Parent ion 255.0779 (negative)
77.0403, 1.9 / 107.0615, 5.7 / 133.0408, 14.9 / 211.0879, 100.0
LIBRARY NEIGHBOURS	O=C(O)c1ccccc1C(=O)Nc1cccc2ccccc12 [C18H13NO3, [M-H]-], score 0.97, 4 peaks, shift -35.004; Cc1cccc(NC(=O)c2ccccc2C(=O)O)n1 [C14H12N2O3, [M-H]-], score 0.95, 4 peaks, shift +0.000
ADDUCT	[M-H]-
NEUTRAL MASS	256.0848
CANDIDATE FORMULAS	C14H12N2O3 (+1.5 ppm), C11H19ClF2S (-4.8 ppm), C12H17O4P (-5.0 ppm); 25 CHNOPSFCl formulas within 10 ppm
FORMULA	C14H12N2O3
PRECURSOR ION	C14H11N2O3-
FRAGMENTS	211.0879 C13H11N2O-, 133.0408 C7H5N2O-, 107.0615 C6H7N2-
NEUTRAL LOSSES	CO2 (carbon dioxide) to 211.0879
RDBE	10
SMILES	Cc1ccnc(NC(=O)c2ccccc2C(=O)O)c1
INSTRUMENT	Bruker timsTOF Pro 2
COLLISION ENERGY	stepped 20/40/60 eV
